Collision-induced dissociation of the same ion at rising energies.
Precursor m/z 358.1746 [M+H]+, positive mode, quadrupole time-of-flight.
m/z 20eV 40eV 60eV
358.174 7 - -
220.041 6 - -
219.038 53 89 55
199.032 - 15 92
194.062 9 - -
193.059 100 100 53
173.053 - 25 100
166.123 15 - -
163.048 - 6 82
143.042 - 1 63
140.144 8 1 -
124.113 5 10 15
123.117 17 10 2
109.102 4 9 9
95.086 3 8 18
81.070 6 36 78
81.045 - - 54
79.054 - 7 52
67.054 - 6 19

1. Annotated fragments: 219.038 C8H6F3N2O2+, 199.032 C8H5F2N2O2+, 193.059 C7H8F3N2O+, 166.123 C10H16NO+, 163.048 C6H6F3N2+, 143.042 C6H5F2N2+, 124.113 C8H14N+, 123.117 C9H15+
2. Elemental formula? C17H22F3N3O2
3. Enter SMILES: CC(C)C1N(C(=O)Nc2cccn(CC(F)(F)F)c2=O)CC12CCC2
